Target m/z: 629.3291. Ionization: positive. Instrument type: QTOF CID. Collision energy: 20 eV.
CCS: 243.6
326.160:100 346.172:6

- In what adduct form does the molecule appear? [2M+Na]+
- Assigned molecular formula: C15H21N5O2
